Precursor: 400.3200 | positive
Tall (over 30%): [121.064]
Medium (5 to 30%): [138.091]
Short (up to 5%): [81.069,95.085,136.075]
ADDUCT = [M+H]+
CANDIDATE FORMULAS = C16H39F2N7O2 (-1.5 ppm), C26H41NO2 (-2.5 ppm), C24H40F3N (+3.6 ppm), C22H37N7 (+4.2 ppm); 8 CHNOPSFCl formulas within 5 ppm
FORMULA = C26H41NO2
PRECURSOR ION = C26H42NO2+
SMILES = CCCCCC=CCC=CCCCCCCCC(=O)NCc1cccc(OC)c1
NAME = (9Z,12Z)-N-(3-Methoxybenzyl)Octadeca-9,12-Dienamide
INSTRUMENT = Orbitrap ID-X
COLLISION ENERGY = NCE 30%
